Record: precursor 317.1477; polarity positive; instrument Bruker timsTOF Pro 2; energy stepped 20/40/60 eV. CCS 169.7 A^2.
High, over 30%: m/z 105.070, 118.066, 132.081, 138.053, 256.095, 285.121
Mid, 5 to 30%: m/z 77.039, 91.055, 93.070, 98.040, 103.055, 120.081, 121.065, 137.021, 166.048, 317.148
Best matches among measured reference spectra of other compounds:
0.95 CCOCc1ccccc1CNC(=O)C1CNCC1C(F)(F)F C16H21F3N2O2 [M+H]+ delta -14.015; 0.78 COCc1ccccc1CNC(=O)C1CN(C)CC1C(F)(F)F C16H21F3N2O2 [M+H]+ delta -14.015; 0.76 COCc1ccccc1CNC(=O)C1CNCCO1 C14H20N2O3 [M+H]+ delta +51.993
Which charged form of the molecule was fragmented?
[M+H]+
Possible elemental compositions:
C15H19F3N2O2 (+1.8 ppm), C18H18F2N2O (+5.4 ppm), C10H20N8O2S (-8.1 ppm); 42 CHNOPSFCl formulas within 10 ppm
Which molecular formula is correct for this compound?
C15H19F3N2O2
Write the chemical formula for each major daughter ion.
285.121 C14H16F3N2O+, 256.095 C13H13F3NO+, 138.053 C5H7F3N+, 132.081 C9H10N+, 121.065 C8H9O+, 118.066 C8H8N+, 105.070 C8H9+, 93.070 C7H9+
Key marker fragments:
91.055 = benzyl/tropylium, 77.039 = phenyl
Proposed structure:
COCc1ccccc1CNC(=O)C1CNCC1C(F)(F)F
